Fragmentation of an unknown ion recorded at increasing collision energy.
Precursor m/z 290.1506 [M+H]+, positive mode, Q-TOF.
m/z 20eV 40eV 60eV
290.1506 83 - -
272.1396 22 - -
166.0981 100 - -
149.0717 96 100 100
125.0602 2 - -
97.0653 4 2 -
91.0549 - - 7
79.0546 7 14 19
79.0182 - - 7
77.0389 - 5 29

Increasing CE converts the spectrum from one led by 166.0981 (C8H12N3O+) to one led by 149.0717 (C8H9N2O+).
Main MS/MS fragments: 272.1396 C15H18N3O2+; 166.0981 C8H12N3O+; 149.0717 C8H9N2O+; 79.0546 C6H7+; 77.0389 C6H5+. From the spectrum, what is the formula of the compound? C15H19N3O3. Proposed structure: O=C(NC1CC(C(=O)O)C2CC12)c1cc2n(n1)CCCC2.
